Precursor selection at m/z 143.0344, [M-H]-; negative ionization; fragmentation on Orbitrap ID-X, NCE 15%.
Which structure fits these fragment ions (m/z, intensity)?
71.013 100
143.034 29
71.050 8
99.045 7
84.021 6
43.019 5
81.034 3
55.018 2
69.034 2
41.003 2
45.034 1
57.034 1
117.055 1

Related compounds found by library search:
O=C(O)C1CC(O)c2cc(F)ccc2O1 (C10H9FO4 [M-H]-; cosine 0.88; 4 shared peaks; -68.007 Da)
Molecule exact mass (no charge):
144.0423
Formula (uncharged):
C6H8O4
Which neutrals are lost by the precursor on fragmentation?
CO2 (carbon dioxide) to 99.045
What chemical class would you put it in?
Fatty acid esters
Which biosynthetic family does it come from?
Fatty acids > Fatty esters > Wax monoesters
Name:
Monoethyl
Top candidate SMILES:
CCOC(=O)C=CC(=O)O
What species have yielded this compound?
Vaccinium macrocarpon
